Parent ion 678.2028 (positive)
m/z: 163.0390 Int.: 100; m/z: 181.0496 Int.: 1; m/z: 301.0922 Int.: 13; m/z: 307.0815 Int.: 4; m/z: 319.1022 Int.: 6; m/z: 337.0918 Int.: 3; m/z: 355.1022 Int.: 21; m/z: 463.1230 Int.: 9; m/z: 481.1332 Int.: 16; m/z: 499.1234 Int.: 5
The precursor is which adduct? [M+NH4]+. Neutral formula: C31H32O16. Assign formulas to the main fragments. 481.1332 C22H25O12+; 463.1230 C22H23O11+; 355.1022 C16H19O9+; 301.0922 C13H17O8+; 163.0390 C9H7O3+. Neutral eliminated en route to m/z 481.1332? C9H11NO4. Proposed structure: CC(O)(CC(=O)O)CC(=O)OC1C(OC(=O)C=Cc2ccc(O)c(O)c2)CC(O)(C(=O)O)CC1OC(=O)C=Cc1ccc(O)c(O)c1. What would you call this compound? 4-O-(4-Carboxy-3-hydroxy-3-methylbutanoyl)-3,5-di-O-caffeoylquinic acid. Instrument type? Orbitrap ID-X. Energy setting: NCE 15%.
